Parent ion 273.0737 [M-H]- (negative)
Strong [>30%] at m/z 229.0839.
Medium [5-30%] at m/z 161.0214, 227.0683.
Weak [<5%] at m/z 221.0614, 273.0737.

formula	C13H13F3O3
fragments	229.0839 C12H12F3O-; 227.0683 C12H10F3O-
groups	carboxylic acid; benzene ring; trifluoromethyl
smiles	C(=O)(O)C1(c2cccc(C(F)(F)F)c2)CCOCC1
instrument	Orbitrap ID-X
collision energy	NCE 20%
